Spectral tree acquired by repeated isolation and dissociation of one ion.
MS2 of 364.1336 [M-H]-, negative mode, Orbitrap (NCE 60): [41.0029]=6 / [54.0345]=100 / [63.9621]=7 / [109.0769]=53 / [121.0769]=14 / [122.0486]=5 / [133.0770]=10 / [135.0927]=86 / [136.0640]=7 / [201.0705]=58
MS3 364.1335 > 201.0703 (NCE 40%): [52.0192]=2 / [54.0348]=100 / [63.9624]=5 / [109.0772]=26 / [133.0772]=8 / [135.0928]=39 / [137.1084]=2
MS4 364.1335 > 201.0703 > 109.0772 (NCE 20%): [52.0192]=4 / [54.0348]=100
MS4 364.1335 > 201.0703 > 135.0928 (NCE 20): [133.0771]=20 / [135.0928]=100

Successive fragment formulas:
C17H22N3O4S- -(C9H9NO2)-> C8H13N2O2S- -(C2H4O2S)-> C6H9N2-
C17H22N3O4S- -(C9H9NO2)-> C8H13N2O2S- -(H2O2S)-> C8H11N2-
Formula	C17H23N3O4S
Smiles	CCc1nn(C)c(CC)c1S(=O)(=O)NC(C(=O)O)c1cccc(C)c1
